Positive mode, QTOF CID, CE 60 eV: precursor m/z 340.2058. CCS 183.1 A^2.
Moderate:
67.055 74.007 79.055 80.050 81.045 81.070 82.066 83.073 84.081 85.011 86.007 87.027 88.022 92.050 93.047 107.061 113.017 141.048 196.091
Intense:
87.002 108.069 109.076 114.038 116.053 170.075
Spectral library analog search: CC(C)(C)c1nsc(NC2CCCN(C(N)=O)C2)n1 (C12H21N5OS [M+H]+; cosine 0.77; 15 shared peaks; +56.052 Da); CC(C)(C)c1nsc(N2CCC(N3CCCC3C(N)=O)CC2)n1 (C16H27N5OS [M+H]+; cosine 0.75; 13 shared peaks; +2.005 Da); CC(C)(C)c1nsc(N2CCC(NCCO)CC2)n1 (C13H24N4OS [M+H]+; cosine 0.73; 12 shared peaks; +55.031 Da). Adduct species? [M+H]+. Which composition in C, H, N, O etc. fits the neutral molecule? C17H29N3O2S. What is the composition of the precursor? C17H30N3O2S+. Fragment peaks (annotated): 170.075 C7H12N3S+, 87.002 C2H3N2S+, 84.081 C5H10N+. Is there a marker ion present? 84.081 = tetrahydropyridinium (piperidine type). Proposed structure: CC(C)Cc1nsc(N2CCC(OCC3CCCCO3)CC2)n1.
